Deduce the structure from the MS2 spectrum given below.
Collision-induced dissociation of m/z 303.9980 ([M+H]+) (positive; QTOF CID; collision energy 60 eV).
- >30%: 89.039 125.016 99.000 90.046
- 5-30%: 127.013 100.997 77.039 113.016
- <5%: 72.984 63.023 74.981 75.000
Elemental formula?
C10H10ClN3O2S2
What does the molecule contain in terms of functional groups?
aniline nitrogen; sulfonamide; benzene ring; aryl chloride
Please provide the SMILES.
c1cc(S(=O)(=O)Nc2nnc(C)s2)c(Cl)cc1C
